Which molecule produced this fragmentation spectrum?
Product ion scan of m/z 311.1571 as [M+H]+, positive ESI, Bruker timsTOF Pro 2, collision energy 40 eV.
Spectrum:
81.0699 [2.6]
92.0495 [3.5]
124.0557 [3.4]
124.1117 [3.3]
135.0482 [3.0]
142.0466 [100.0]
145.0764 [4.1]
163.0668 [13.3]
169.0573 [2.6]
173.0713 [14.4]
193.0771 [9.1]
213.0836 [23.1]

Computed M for [M+H]+: 311.1571 - 1.0073 = 310.1498
formula_candidates=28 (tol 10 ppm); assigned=C16H20F2N2O2; error=+1.7 ppm; rdbe=7
My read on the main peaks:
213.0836 C10H11F2N2O+, loss of C6H10O
193.0771 C10H10FN2O+, loss of C6H11FO
173.0713 C10H9N2O+, loss of C6H12F2O
163.0668 C9H8FN2+, loss of C7H13FO2
142.0466 C7H6F2N+, loss of C9H15NO2
Structural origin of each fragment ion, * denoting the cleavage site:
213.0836 *CCN(*)C(=O)C(F)(F)c1ncccc1C
142.0466 *C(F)(F)c1ncccc1C
In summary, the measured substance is Cc1cccnc1C(F)(F)C(=O)N1CCOC2CCCCC21, of composition C16H20F2N2O2.
